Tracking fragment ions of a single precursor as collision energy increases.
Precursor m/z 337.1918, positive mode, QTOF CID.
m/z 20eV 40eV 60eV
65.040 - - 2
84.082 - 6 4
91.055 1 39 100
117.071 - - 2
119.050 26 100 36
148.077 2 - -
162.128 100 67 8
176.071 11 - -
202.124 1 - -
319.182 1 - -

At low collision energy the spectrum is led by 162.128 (C11H16N+); at high energy, 91.055 (C7H7+) takes over.
Name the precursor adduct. [M+H]+. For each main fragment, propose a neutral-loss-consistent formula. 176.071 C10H10NO2+, 162.128 C11H16N+, 119.050 C8H7O+, 91.055 C7H7+. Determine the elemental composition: C21H24N2O2. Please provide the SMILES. Cc1ccccc1C(=O)NCC(=O)N1CCC(c2ccccc2)CC1.
